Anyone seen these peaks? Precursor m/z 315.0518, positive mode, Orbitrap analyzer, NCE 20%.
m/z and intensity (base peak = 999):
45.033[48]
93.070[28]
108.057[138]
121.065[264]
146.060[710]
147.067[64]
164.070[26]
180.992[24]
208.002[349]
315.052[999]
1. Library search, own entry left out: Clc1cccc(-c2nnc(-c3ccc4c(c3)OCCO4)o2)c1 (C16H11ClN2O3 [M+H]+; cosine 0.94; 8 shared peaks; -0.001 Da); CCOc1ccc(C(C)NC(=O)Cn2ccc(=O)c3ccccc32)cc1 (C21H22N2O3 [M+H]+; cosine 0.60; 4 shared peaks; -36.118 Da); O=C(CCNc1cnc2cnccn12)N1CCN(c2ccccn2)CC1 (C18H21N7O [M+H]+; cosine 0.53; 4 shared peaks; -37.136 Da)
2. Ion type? [M+H]+
3. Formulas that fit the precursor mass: C12H9F3N4OS (-1.3 ppm), C8H16FN4O2PS2 (+2.8 ppm), C9H15F5O2S2 (+3.7 ppm), C11H16F2O4S2 (-4.1 ppm); 42 CHNOPSFCl formulas within 5 ppm
4. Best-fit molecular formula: C12H9F3N4OS
5. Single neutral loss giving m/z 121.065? C4HF3N4S
6. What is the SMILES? Cc1cccc(OCc2nn3c(C(F)(F)F)nnc3s2)c1
7. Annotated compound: 6-[(3-methylphenoxy)methyl]-3-(trifluoromethyl)-[1,2,4]triazolo[3,4-b][1,3,4]thiadiazole
